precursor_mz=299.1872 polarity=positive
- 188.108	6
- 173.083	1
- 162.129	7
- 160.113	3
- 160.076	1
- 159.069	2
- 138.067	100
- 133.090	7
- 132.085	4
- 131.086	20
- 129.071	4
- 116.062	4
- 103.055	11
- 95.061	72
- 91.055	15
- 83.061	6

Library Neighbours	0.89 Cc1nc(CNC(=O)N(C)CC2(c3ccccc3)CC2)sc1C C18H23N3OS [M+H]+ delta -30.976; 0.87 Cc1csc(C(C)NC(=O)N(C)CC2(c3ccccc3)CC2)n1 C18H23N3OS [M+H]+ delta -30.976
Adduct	[M+H]+
Formula	C17H22N4O
Precursor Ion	C17H23N4O+
Smiles	CN(CC1(c2ccccc2)CC1)C(=O)NCc1ccnn1C
Name	3-methyl-1-[(1-methyl-1H-pyrazol-5-yl)methyl]-3-[(1-phenylcyclopropyl)methyl]urea
Instrument	Bruker timsTOF Pro 2
Collision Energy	40 eV
Ccs	171.4
